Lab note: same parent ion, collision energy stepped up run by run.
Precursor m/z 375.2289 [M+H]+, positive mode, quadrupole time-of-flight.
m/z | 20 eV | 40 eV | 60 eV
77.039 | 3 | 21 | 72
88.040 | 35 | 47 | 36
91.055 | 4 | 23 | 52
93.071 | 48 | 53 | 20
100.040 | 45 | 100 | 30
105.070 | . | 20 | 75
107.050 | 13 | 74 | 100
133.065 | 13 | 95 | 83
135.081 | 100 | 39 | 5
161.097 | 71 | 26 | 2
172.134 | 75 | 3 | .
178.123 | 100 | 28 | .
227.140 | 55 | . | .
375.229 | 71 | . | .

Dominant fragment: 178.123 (C11H16NO+) at low energy, 107.050 (C7H7O+) at high energy.
fragments: 227.140 C11H19N2O3+; 178.123 C11H16NO+; 172.134 C9H18NO2+; 161.097 C11H13O+; 135.081 C9H11O+; 133.065 C9H9O+; 107.050 C7H7O+; 105.070 C8H9+
formula: C21H30N2O4
smiles: N(C(=O)N1CCOC2(CCOCC2)CC1)C1CC1c1ccc(OCC)cc1
name: N-[(1R,2S)-2-(4-ethoxyphenyl)cyclopropyl]-3,7-dioxa-10-azaspiro[5.6]dodecane-10-carboxamide
